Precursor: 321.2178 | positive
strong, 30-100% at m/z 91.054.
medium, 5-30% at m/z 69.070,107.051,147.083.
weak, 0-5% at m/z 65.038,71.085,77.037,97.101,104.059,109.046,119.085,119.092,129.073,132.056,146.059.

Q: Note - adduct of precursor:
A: [M+H]+
Q: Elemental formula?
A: C18H28N2O3
Q: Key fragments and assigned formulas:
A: 107.051 C7H7O+, 91.054 C7H7+, 69.070 C5H9+
Q: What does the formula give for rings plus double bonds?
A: 6
Q: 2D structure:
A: CC(NC(=O)NC(CCO)C(C)(C)C)C1COc2ccccc21
Q: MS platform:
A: Bruker timsTOF Pro 2
Q: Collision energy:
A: 60 eV
Q: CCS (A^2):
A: 171.8
